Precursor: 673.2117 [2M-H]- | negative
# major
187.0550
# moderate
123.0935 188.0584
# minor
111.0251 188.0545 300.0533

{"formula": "C15H19N3O4S", "precursor_ion": "C30H37N6O8S2-", "fragments": "123.0935 C7H11N2-", "smiles": "CC(C)Cn1cnc(S(=O)(=O)Nc2ccc(CC(=O)O)cc2)c1", "instrument": "Bruker timsTOF Pro 2", "collision_energy": "60 eV", "ccs": "240.2"}
